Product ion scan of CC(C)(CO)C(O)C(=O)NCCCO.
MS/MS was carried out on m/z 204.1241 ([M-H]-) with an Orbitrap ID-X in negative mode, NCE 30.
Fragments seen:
44.0137:10 "CH2NO-"; 71.0496:81 "C4H7O-"; 72.0449:28 "C3H6NO-"
74.0605:44 "C3H8NO-"; 99.0446:22 "C5H7O2-"; 102.0555:100 "C4H8NO2-"
126.0919:12 "C7H12NO-"; 204.1234:38 "C9H18NO4-"
